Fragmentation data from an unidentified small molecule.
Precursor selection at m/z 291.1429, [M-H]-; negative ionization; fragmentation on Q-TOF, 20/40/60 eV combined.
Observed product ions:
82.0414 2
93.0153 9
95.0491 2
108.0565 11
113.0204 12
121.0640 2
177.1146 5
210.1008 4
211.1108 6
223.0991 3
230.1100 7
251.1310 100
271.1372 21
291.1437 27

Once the [M-H]- adduct is accounted for, M = 291.1429 + 1.0073 = 292.1502 Da.
Formula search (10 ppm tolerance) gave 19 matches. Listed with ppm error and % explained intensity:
C15H18F2N4 +0.8 ppm, 42%
C12H19F3N4O -3.1 ppm, 44%
C10H21FN6OS +6.9 ppm, 42%
Fragment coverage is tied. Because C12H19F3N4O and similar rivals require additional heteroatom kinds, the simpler C15H18F2N4 is chosen (+0.8 ppm; RDBE 8).
My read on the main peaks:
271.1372 C15H16FN4-, loss of hydrogen fluoride (FH)
251.1310 C15H15N4-, loss of F2H2
230.1100 C13H13FN3-, loss of C2H4FN
177.1146 C9H13N4-, loss of C6H4F2
113.0204 C6H3F2-, loss of C9H14N4
108.0565 C5H6N3-, loss of C10H11F2N
93.0153 C6H2F-, loss of C9H15FN4
Structural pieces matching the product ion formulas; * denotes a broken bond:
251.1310 *c1cccc(CN2CCCCC2c2n[nH]c(C)n2)c1*
177.1146 *CN1CCCCC1c1n[nH]c(C)n1
113.0204 *c1cccc(F)c1F
108.0565 *CC(*)c1n[nH]c(C)n1
With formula C15H18F2N4, the structure that explains the spectrum is Cc1nc(C2CCCCN2Cc2cccc(F)c2F)n[nH]1.
